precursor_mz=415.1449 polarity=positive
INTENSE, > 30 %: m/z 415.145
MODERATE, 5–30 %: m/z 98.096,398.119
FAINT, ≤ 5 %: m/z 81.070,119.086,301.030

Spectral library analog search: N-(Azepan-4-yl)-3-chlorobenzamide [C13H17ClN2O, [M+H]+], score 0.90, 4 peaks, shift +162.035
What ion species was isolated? [M+H]+
Candidate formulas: C17H20F6N2O3 (-0.5 ppm), C20H22F4N2OS (-3.1 ppm), C20H22N4O4S (+3.5 ppm), C19H24ClFN2O5 (+4.5 ppm), C11H25F3N4O7S (-4.8 ppm); 93 CHNOPSFCl formulas within 5 ppm
Molecular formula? C17H20F6N2O3
Fragment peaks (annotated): 398.119 C17H18F6NO3+, 98.096 C6H12N+
So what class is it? Benzene and substituted derivatives / Benzoic acids and derivatives
Can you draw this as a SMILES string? O=C(NCC1CCCCN1)c1cc(OCC(F)(F)F)ccc1OCC(F)(F)F
Substance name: flecainide
Which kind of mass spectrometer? Orbitrap ID-X
Which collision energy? NCE 20
